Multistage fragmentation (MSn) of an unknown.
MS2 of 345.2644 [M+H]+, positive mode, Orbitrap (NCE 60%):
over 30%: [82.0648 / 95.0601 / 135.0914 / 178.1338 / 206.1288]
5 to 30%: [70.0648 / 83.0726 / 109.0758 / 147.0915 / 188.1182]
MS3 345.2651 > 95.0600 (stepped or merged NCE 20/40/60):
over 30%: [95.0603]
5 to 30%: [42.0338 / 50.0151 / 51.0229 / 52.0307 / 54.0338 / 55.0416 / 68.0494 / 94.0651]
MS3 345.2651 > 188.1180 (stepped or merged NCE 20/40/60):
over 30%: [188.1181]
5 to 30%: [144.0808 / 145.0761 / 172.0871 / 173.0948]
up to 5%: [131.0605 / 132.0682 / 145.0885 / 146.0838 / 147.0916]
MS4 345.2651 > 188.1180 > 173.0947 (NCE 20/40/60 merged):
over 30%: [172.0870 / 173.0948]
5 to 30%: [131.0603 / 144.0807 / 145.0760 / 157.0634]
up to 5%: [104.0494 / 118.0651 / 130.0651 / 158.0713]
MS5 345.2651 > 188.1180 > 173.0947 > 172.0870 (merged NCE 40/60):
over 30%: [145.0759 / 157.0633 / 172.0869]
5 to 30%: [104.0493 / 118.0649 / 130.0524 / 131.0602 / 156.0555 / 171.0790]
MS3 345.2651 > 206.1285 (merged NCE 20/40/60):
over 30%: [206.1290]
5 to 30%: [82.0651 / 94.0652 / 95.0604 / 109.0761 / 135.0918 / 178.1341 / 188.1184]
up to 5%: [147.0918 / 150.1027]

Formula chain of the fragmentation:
C20H33N4O+ -(C15H26N2O)-> C5H7N2+
C20H33N4O+ -(C9H19NO)-> C11H14N3+ -(CH3)-> C10H11N3+ -(H)-> C10H10N3+
C20H33N4O+ -(C9H17N)-> C11H16N3O+
FORMULA	C20H32N4O
SMILES	CN1CCC(C(=O)NCC2CCC3(CC2)CC3)C(c2ccnn2C)C1
